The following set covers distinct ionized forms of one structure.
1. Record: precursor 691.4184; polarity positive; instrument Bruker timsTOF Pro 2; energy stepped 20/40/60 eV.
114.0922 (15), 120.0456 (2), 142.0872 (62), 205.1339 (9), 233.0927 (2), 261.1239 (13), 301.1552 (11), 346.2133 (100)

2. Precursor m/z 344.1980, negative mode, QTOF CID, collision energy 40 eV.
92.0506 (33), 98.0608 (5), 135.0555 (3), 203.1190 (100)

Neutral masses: 345.2056 from 691.4184 as [2M+H]+, 345.2053 from 344.1980 as [M-H]-.
Formula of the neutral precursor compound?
C19H27N3O3
Label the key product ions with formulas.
from the [2M+H]+ precursor, 346.2133 C19H28N3O3+; 301.1552 C17H21N2O3+; 261.1239 C14H17N2O3+; 142.0872 C7H12NO2+; 114.0922 C6H12NO+
Assigned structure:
CCNC(=O)CCCC(=O)Nc1ccc(C(=O)NC2CCCC2)cc1
